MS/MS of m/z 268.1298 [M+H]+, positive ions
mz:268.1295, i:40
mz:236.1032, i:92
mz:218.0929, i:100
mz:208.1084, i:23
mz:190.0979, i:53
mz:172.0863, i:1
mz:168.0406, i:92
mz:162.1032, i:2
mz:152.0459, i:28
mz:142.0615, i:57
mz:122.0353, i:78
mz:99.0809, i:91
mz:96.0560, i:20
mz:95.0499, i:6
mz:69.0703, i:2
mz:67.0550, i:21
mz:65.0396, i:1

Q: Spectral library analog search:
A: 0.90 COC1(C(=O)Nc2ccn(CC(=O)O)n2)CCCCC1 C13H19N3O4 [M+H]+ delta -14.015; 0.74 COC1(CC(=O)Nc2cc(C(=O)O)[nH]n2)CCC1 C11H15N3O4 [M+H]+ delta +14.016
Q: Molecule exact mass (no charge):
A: 267.1219
Q: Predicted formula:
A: C12H17N3O4
Q: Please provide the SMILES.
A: COC(C(=O)Nc1ccn(CC(=O)O)n1)C1CCC1
Q: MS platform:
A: Bruker timsTOF Pro 2
Q: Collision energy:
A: 20 eV
Q: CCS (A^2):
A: 164.6
